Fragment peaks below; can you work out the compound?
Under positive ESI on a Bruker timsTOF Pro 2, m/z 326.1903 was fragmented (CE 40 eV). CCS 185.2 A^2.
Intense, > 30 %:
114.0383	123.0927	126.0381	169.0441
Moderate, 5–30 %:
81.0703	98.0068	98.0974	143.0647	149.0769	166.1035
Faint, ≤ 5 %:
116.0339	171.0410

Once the [M+H]+ adduct is accounted for, M = 326.1903 - 1.0073 = 325.1830 Da.
Tolerance 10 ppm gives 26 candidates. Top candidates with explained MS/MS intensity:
C16H27N3O2S +1.9 ppm, 95%
C9H24FN9OS +6.7 ppm, 81%
C11H25F2N7S -9.2 ppm, 78%
C14H26F3N3S +9.4 ppm, 78%
Scoring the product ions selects C16H27N3O2S (mass error +1.9 ppm, RDBE 5).
The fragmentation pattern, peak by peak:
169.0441 C7H9N2OS+, loss of C9H19NO
143.0647 C6H11N2S+, loss of C10H17NO2
126.0381 C6H8NS+, loss of C10H20N2O2
123.0927 C7H11N2+, loss of C9H17NO2S
114.0383 C5H8NS+, loss of C11H20N2O2
Identified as CC(C)OC1CCC(NC(=O)NCC(C)c2nccs2)CC1 (molecular formula C16H27N3O2S).
